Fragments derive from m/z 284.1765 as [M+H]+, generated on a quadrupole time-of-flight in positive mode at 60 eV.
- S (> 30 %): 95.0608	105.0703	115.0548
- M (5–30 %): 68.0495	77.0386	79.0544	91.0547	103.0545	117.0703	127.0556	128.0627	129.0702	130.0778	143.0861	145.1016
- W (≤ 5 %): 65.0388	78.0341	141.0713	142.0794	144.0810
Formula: C17H21N3O
Name: 2-(4-methyl-1H-pyrazol-1-yl)-1-[3-(2-methylphenyl)pyrrolidin-1-yl]ethan-1-one
Smiles: Cc1cnn(CC(=O)N2CCC(c3ccccc3C)C2)c1
